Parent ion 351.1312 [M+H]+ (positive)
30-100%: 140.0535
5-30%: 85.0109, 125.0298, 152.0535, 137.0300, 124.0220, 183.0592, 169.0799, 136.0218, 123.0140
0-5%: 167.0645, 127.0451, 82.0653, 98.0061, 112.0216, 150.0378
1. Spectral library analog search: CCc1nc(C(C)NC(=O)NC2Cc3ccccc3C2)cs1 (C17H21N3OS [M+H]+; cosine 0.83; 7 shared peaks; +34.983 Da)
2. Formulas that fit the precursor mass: C16H22N4OS2 (+1.2 ppm), C12H22ClF3N2O4 (+5.4 ppm), C24H15FN2 (+5.7 ppm), C14H13F3N8 (+6.8 ppm), C20H24ClFS (-9.2 ppm); 85 CHNOPSFCl formulas within 10 ppm
3. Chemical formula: C16H22N4OS2
4. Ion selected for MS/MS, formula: C16H23N4OS2+
5. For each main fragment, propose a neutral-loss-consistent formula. 152.0535 C8H10NS+; 140.0535 C7H10NS+; 137.0300 C7H7NS+; 125.0298 C6H7NS+; 124.0220 C6H6NS+
6. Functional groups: urea, piperidine, thiazole
7. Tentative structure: C1CN(C(=O)NCCc2csc(CC)n2)CCC1c1nccs1
8. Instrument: Bruker timsTOF Pro 2
9. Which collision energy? 60 eV
10. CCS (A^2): 185.5
